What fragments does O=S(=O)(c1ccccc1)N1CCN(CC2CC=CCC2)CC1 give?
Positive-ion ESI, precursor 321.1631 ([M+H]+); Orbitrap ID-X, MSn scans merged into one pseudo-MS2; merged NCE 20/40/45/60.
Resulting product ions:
42.034	10
44.049	5
55.054	2
56.049	31
58.065	2
67.054	5
70.065	25
84.068	3
85.076	3
86.084	3
95.085	6
99.091	89
138.127	2
227.085	4
321.163	100
